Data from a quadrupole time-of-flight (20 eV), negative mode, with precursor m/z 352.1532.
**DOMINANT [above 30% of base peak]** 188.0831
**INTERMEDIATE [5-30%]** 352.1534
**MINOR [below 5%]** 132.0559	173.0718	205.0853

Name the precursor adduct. [M-H]-
MolecularFormula: C17H19N7O2
Which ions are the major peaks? 188.0831 C10H10N3O-
What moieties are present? amide; tertiary amine; benzene ring
What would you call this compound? N-[3-(5-{7-methyl-5H,6H,7H,8H-[1,2,4]triazolo[4,3-a]pyrazin-6-yl}-1,2,4-oxadiazol-3-yl)phenyl]propanamide
Structure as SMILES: CCC(=O)Nc1cccc(-c2noc(C3Cn4cnnc4CN3C)n2)c1
